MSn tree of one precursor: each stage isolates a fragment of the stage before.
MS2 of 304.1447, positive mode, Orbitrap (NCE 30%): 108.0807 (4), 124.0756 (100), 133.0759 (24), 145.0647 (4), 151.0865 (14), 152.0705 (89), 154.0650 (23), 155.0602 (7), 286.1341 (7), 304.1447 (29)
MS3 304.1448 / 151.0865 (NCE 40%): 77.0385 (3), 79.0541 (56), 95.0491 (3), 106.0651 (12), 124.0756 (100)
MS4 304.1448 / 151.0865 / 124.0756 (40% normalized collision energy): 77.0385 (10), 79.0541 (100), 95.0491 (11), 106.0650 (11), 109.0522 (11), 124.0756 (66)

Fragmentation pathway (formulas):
C19H18N3O+, minus C11H7N gives C8H11N2O+, minus CHN gives C7H10NO+
adduct: [M+H]+
formula: C19H17N3O
smiles: CCc1ccc(C(=O)NN=Cc2ccc3ccccc3c2)nc1
